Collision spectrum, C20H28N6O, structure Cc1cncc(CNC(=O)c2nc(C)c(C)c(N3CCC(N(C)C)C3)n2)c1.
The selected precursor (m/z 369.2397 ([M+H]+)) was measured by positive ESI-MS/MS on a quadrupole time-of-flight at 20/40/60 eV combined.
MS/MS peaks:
369.241, 100% C20H29N6O+
106.066, 15% C7H8N+
324.182, 15% C18H22N5O+
298.167, 5% C16H20N5O+
296.152, 5% C16H18N5O+
341.209, 5% C18H25N6O+
174.103, 5% C10H12N3+
204.138, 5%
148.088, 4% C8H10N3+
284.151, 4% C15H18N5O+
189.114, 3% C10H13N4+
